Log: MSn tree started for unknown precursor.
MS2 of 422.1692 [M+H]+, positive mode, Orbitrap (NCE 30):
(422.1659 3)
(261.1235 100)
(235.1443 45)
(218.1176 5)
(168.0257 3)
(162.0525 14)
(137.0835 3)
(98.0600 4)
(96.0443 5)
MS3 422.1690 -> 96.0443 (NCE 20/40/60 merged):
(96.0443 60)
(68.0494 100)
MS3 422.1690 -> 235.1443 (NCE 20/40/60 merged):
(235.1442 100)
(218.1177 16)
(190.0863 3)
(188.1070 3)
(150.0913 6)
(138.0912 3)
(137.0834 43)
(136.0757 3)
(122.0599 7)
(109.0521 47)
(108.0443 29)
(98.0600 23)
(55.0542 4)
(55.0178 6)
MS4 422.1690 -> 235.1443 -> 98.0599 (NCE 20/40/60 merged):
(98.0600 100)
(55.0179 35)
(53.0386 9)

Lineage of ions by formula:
C21H23F3N3O3+ -(C16H17F3N2O2)-> C5H6NO+
C21H23F3N3O3+ -(C8H4F3NO)-> C13H19N2O2+ -(C8H11NO)-> C5H8NO+
Composition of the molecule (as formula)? C21H22F3N3O3. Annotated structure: CCOc1ccc(N2CC(CNC(=O)Nc3ccc(C(F)(F)F)cc3)CC2=O)cc1.
